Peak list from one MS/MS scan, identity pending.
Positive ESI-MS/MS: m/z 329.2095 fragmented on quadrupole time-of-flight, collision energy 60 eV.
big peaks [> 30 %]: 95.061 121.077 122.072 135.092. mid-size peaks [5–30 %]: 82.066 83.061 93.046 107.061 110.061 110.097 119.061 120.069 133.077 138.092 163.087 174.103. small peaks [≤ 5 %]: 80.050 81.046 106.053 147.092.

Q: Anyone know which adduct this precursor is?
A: [M+H]+
Q: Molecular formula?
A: C17H24N6O
Q: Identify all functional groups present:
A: lactam, aniline nitrogen, imidazole, pyrimidine
Q: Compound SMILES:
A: CCN1C(=O)CCC(CNc2ncc(C)cn2)C1c1nccn1C
Q: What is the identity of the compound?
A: (5R,6S)-1-ethyl-6-(1-methyl-1H-imidazol-2-yl)-5-{[(5-methylpyrimidin-2-yl)amino]methyl}piperidin-2-one
